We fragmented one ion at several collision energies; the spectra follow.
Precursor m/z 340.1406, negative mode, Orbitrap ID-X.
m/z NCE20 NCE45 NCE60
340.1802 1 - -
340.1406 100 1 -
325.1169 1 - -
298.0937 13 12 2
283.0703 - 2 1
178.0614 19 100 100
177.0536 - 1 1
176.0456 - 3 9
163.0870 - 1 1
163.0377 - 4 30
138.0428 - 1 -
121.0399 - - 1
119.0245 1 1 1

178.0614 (C8H8N3O2-) becomes the base peak at high energy, while 340.1406 (C17H18N5O3-) holds that role at low energy.
Which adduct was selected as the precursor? [M-H]-. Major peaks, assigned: 298.0937 C14H12N5O3-, 178.0614 C8H8N3O2-. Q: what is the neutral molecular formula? C17H19N5O3. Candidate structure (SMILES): CCCn1c(C(=O)Nc2cccnc2)cc2c(=O)n(C)c(=O)n(C)c21.
